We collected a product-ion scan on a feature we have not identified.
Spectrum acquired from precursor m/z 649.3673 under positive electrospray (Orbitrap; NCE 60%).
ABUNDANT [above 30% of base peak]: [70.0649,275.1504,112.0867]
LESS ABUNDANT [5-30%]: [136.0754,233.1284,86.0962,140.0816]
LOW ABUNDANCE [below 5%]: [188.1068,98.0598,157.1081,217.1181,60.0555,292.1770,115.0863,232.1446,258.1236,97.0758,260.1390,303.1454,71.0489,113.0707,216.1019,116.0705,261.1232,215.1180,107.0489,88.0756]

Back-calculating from [M+H]+, 649.3673 - 1.0073 yields a neutral mass of 648.3600 Da.
We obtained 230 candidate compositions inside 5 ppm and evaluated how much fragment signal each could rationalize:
C27H48F3N10O3P -0.1 ppm, 100%
C29H54FN6O5PS +0.3 ppm, 100%
C31H52N8O3S2 -0.5 ppm, 100%
C30H48N8O8 +0.8 ppm, 100%
Fragment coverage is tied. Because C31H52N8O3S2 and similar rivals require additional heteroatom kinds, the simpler C30H48N8O8 is chosen (+0.8 ppm; RDBE 11).
Working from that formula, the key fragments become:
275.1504 C14H19N4O2+, loss of C16H30N4O6
233.1284 C13H17N2O2+, loss of C17H32N6O6
157.1081 C6H13N4O+, loss of C24H36N4O7
140.0816 C6H10N3O+, loss of C24H39N5O7
136.0754 C8H10NO+, loss of C22H39N7O7; tyrosine immonium
112.0867 C5H10N3+, loss of C25H39N5O8
98.0598 C5H8NO+, loss of C25H41N7O7
86.0962 C5H12N+, loss of C25H37N7O8; leucine/isoleucine immonium
70.0649 C4H8N+, loss of C26H41N7O8; pyrrolinium (proline/pyrrolidine immonium)
Cleavage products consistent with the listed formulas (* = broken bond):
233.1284 *CCCC(N)C(=O)NC(*)Cc1ccc(O)cc1
157.1081 *C(=O)C(N)CCCN=C(N)N
136.0754 *NC(*)Cc1ccc(O)cc1
86.0962 *NC(*)CC(C)C
Hit: proctolin, C30H48N8O8, CC(C)CC(NC(=O)C(Cc1ccc(O)cc1)NC(=O)C(N)CCCN=C(N)N)C(=O)N1CCCC1C(=O)NC(C(=O)O)C(C)O
What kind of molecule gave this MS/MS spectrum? Organic Polymers / Polypeptides
